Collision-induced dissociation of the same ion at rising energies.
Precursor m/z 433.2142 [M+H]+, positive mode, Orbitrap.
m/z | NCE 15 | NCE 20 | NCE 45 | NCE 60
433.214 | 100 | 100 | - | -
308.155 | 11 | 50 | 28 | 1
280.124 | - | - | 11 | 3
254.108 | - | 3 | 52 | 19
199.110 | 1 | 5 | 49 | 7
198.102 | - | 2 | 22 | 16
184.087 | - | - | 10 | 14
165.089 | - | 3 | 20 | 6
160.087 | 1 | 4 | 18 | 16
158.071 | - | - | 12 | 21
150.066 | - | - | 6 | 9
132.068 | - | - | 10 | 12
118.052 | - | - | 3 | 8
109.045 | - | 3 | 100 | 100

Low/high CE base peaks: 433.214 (C24H26FN6O+) / 109.045 (C7H6F+).
Main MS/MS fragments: 308.155 C19H19FN3+, 280.124 C17H15FN3+, 254.108 C15H13FN3+, 198.102 C12H12N3+, 184.087 C11H10N3+, 160.087 C9H10N3+, 158.071 C9H8N3+, 109.045 C7H6F+
Chemical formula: C24H25FN6O
What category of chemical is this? Benzimidazoles
Output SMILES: CN(c1nccc(=O)[nH]1)C1CCN(c2nc3ccccc3n2Cc2ccc(F)cc2)CC1
Name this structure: Mizolastine
